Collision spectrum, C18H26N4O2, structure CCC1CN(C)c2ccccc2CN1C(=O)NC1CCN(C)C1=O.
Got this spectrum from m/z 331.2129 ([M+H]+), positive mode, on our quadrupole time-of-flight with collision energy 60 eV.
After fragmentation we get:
mz,intensity,formula
134.0970,100,C9H12N+
144.0815,61,C10H10N+
120.0813,57,C8H10N+
132.0812,51,C9H10N+
159.0971,46,
145.0839,41,
158.0965,38,C11H12N+
118.0654,38,C8H8N+
91.0546,38,C7H7+
121.0883,32,C8H11N+
107.0730,27,C7H9N+
106.0655,27,C7H8N+
122.0963,20,C8H12N+
162.1241,19,
98.0603,19,C5H8NO+
146.0937,18,
